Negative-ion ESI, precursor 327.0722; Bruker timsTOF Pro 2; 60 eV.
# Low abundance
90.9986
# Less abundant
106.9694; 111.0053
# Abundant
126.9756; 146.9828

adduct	[M-H]-
candidate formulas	C17H19Cl2FO (-0.7 ppm), C15H15ClF2N2O2 (+1.4 ppm), C13H11F3N4O3 (+3.5 ppm), C18H16O4S (+7.8 ppm), C11H11ClF2N8 (+9.6 ppm); 82 CHNOPSFCl formulas within 10 ppm
formula	C15H15ClF2N2O2
smiles	Cc1noc(C)c1C(C)(C)NC(=O)c1ccc(Cl)c(F)c1F
